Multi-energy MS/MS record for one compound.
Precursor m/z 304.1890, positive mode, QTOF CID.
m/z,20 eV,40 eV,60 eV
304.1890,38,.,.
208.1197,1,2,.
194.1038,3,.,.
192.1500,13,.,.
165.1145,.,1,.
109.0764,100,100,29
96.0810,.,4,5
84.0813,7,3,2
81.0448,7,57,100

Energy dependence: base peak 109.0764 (C6H9N2+) at low CE -> 81.0448 (C4H5N2+) at high CE.
Which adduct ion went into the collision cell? [M+H]+. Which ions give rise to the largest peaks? 192.1500 C11H18N3+, 109.0764 C6H9N2+, 81.0448 C4H5N2+. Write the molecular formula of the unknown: C14H21N7O. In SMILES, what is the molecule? CCn1nccc1CN1CCCC(n2cnc(C(N)=O)n2)C1.
